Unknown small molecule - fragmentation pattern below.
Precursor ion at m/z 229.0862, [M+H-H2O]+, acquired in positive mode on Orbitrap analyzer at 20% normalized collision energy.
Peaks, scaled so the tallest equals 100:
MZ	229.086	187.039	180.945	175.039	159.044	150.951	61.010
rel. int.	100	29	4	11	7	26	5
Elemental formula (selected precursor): C14H13O3+. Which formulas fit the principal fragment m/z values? 187.039 C11H7O3+; 175.039 C10H7O3+; 159.044 C10H7O2+. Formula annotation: C14H14O4. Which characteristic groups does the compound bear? alcohol; benzene ring. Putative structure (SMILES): CC1(C)Oc2cc3oc(=O)ccc3cc2CC1O. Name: Decursinol. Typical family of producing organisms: Apiaceae.
